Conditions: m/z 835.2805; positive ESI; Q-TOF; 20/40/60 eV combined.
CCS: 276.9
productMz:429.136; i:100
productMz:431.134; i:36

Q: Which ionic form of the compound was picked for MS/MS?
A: [2M+Na]+
Q: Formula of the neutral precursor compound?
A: C21H24ClFN2O3
